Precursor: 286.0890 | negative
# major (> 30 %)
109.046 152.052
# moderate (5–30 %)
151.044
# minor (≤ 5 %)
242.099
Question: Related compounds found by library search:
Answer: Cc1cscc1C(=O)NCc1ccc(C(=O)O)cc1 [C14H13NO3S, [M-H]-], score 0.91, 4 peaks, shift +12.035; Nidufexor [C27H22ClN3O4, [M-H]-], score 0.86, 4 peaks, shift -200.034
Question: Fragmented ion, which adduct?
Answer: [M-H]-
Question: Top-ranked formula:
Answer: C16H14FNO3
Question: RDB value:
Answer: 10
Question: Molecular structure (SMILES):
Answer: c1c(CNC(=O)c2ccc(C)c(F)c2)cccc1C(=O)O
Question: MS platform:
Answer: Bruker timsTOF Pro 2
Question: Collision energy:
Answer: 40 eV
Question: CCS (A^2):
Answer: 179.0
